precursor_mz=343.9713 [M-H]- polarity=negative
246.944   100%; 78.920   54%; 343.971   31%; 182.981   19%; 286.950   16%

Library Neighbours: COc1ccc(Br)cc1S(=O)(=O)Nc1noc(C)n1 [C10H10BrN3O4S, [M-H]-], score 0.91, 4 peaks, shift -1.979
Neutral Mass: 344.9783
Formula: C11H12BrN3O3S
Diagnostic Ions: 78.920 = bromide
Groups: sulfonamide, benzene ring, aryl bromide
Smiles: Cc1nc(NS(=O)(=O)c2cc(C)c(Br)cc2C)no1
Instrument: Bruker timsTOF Pro 2
Collision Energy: 20/40/60 eV combined
Ccs: 167.2
